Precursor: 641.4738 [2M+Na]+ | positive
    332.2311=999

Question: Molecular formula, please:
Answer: C17H31N3O2
Question: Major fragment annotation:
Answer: 332.2311 C17H31N3NaO2+
Question: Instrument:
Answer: Bruker timsTOF Pro 2
Question: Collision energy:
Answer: 20 eV
Question: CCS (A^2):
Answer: 253.6
